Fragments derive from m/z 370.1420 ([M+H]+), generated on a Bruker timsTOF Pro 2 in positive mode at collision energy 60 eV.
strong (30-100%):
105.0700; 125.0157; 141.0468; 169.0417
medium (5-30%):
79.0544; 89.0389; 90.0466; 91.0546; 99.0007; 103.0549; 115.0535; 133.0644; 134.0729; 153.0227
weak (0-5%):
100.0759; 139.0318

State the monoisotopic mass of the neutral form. 369.1343. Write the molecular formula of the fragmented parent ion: C18H25ClNO5+. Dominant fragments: 169.0417 C9H10ClO+, 141.0468 C8H10Cl+, 125.0157 C7H6Cl+, 105.0700 C8H9+, 89.0389 C7H5+. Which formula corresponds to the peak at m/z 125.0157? C7H6Cl+. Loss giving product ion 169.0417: C9H15NO4. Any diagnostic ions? 125.0157 = chlorobenzyl. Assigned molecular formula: C18H24ClNO5. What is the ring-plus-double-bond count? 7. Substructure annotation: carboxylic acid, amide, benzene ring, aryl chloride. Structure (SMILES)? Cc1cc(OC(C)C(=O)N(CCC(=O)O)C2CCOCC2)ccc1Cl.
